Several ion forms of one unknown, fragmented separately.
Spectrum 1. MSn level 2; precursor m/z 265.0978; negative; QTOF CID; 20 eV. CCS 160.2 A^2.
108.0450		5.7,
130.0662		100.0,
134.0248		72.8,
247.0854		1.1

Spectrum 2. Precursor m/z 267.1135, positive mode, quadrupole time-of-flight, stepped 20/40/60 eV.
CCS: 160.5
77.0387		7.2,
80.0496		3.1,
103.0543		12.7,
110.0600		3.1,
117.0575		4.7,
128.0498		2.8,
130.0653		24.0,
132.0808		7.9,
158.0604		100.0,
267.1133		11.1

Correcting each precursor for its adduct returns 266.1051 from 265.0978 as [M-H]-, 266.1062 from 267.1135 as [M+H]+.
Q: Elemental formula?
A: C16H14N2O2
Q: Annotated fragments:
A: from the [M-H]- precursor, 134.0248 C7H4NO2-, 130.0662 C9H8N-, 108.0450 C6H6NO-
Q: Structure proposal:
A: Cc1[nH]c2ccccc2c1C(=O)Nc1ccccc1O
